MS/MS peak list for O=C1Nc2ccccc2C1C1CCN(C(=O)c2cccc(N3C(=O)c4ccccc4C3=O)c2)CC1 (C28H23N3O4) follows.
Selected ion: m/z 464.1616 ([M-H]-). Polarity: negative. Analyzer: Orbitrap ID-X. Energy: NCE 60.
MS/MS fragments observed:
strong (>30%): 131.0371
medium (5-30%): 132.0449 158.0606 170.0606 186.0919
weak (<5%): 41.9981 146.0242 171.0685
